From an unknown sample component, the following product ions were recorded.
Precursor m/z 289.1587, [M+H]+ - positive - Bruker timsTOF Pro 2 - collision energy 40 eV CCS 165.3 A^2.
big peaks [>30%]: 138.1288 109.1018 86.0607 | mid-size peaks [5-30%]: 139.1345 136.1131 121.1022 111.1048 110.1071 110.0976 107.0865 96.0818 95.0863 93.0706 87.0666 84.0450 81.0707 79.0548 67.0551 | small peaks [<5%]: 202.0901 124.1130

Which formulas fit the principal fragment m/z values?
138.1288 C9H16N+, 109.1018 C8H13+, 86.0607 C4H8NO+, 81.0707 C6H9+, 79.0548 C6H7+
Formula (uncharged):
C13H24N2O3S
2D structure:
O=S(=O)(N1CCOCC1)N1CCC2(CCCCC2)C1
